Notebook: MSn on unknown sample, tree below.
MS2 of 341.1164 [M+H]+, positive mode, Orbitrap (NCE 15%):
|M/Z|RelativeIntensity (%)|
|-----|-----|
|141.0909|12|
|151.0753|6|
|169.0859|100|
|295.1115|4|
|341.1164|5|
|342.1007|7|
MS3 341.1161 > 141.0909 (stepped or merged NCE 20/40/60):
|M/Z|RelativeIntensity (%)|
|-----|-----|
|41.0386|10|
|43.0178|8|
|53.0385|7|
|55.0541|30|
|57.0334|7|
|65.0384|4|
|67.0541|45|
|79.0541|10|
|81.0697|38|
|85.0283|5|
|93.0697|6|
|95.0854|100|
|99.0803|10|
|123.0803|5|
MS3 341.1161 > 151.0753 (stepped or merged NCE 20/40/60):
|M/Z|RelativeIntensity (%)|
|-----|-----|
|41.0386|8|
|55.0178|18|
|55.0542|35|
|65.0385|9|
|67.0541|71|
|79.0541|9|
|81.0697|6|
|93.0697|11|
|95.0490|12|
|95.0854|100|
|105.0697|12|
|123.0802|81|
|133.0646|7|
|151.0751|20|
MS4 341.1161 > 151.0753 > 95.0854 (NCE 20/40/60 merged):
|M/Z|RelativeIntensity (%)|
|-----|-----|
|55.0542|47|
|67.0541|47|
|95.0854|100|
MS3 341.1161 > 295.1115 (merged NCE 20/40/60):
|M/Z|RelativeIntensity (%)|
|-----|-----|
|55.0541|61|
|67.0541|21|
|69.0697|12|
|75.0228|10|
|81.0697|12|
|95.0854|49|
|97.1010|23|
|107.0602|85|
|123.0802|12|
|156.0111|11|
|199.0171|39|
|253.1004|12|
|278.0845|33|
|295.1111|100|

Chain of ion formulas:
C15H21N2O5S+ -(C7H8N2O3S)-> C8H13O2+
C15H21N2O5S+ -(C6H10N2O3S)-> C9H11O2+ -(C2O2)-> C7H11+
C15H21N2O5S+ -(CH2O2)-> C14H19N2O3S+
FORMULA: C15H20N2O5S
SMILES: CC1(C)CC(CCC(=O)Nc2ccc(S(N)(=O)=O)cc2)C(=O)O1
NAME: 3-(5,5-dimethyl-2-oxooxolan-3-yl)-N-(4-sulfamoylphenyl)propanamide
